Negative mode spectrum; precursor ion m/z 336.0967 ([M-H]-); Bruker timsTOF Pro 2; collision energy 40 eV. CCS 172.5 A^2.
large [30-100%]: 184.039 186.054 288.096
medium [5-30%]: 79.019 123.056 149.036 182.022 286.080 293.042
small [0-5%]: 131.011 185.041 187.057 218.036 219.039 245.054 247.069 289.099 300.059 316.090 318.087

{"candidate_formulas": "C16H14F3N3O2 (+0.5 ppm), C8H18F3N5O4S (+2.4 ppm), C15H19ClF3NO2 (-4.9 ppm), C13H23NO5S2 (+6.6 ppm); 72 CHNOPSFCl formulas within 10 ppm", "formula": "C16H14F3N3O2", "fragments": "288.096 C15H12F2N3O-, 186.054 C9H7F3N-, 184.039 C9H5F3N-", "smiles": "Cc1n[nH]c(=O)c(C(=O)N2CCCc3c2cc(F)c(F)c3F)c1C"}
